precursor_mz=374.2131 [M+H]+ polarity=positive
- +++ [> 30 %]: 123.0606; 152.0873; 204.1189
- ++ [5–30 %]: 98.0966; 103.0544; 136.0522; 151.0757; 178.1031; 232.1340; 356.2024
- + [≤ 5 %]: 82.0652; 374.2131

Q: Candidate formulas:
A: C15H34ClFN3O2P (-0.8 ppm), C17H31F4NOS (-1.1 ppm), C22H28FNO3 (+1.3 ppm), C14H32FN3O5S (+3.1 ppm), C16H30F3NO5 (-4.8 ppm); 25 CHNOPSFCl formulas within 5 ppm
Q: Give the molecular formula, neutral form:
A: C22H28FNO3
Q: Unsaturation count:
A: 9
Q: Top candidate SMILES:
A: COc1cccc(C(O)C2CCN(CCc3ccc(F)cc3)CC2)c1OC
Q: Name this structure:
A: Volinanserin
Q: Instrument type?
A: Orbitrap ID-X
Q: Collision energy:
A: NCE 45
